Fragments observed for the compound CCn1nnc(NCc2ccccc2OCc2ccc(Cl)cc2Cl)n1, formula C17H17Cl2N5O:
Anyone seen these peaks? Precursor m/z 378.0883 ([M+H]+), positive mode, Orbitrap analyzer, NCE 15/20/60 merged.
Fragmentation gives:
High (above 30% of base peak): 265.018 [C14H11Cl2O+] / 158.976 [C7H5Cl2+] | Mid (5-30%): 378.088 [C17H18Cl2N5O+] / 272.046 / 126.077 [C4H8N5+] / 114.077 [C3H8N5+] | Low (below 5%): 91.054 [C7H7+]
